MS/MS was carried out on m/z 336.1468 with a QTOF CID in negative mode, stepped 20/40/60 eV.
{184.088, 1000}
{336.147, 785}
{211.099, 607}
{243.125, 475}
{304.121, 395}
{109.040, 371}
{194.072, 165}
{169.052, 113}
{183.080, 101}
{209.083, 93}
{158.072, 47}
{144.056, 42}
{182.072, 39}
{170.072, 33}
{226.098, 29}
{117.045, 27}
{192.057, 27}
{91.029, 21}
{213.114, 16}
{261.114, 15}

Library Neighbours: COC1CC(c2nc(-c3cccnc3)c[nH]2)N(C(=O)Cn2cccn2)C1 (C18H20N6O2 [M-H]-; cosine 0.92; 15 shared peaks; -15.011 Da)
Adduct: [M-H]-
Formula: C18H19N5O2
Precursor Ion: C18H18N5O2-
Smiles: COC1CC(c2nc(-c3cccnc3)c[nH]2)N(C(=O)c2ccc[nH]2)C1
